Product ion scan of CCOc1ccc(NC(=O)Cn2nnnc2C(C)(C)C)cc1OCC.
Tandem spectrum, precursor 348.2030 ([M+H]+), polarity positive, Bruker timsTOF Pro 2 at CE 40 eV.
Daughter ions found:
dominant [over 30%]:
148.0397,120.0449,92.0498
intermediate [5 to 30%]:
194.0815,192.0915,179.0819,177.0792,166.0869,166.0506,164.0713,164.0580,163.0511,152.0688,151.0506,138.0557,135.0557,124.0397,110.0605
minor [up to 5%]:
164.0345,122.0599
